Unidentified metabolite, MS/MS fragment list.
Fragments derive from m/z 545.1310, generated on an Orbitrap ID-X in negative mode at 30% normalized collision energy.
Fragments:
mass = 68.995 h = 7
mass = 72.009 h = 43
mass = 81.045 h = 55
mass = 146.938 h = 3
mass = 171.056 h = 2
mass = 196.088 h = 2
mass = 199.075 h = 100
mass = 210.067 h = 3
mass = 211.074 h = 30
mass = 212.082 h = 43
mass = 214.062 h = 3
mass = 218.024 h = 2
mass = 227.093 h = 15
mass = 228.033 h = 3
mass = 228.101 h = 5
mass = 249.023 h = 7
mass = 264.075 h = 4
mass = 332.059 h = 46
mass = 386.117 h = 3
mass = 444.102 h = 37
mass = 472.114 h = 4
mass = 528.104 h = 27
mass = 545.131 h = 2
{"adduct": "[M-H]-", "formula": "C25H22ClF3N6O3", "smiles": "Cc1ccn(-c2cc(Cl)ccc2C(Oc2cc(-c3ccc(CC(N)C(=O)O)cc3)nc(N)n2)C(F)(F)F)n1", "name": "Telotristat"}
